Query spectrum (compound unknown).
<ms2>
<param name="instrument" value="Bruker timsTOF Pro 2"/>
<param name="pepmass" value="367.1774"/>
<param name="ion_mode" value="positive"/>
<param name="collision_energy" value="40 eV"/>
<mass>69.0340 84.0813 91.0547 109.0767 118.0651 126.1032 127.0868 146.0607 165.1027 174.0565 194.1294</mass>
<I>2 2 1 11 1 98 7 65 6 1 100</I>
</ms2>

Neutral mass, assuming [M+H]+: 367.1774 - 1.0073 = 366.1701 Da.
Taking C20H22N4O3 from the 64 candidates at 10 ppm (+2.5 ppm error, RDBE 12).
Interpreting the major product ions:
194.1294 C10H16N3O+, loss of C10H7NO2
165.1027 C9H13N2O+, loss of C11H10N2O2
146.0607 C9H8NO+, loss of C11H15N3O2
126.1032 C6H12N3+, loss of C14H11NO3
109.0767 C6H9N2+, loss of C14H14N2O3
Substructure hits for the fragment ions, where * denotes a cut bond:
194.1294 *N1CCCC(c2noc(C3CC3)n2)C1
146.0607 *Cc1ccc2c(c1)NC(=O)C2
Final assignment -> 6-{2-[3-(5-cyclopropyl-1,2,4-oxadiazol-3-yl)piperidin-1-yl]-2-oxoethyl}-2,3-dihydro-1H-indol-2-one, C20H22N4O3, C1CCN(C(=O)Cc2ccc3c(c2)NC(=O)C3)CC1c1noc(C2CC2)n1
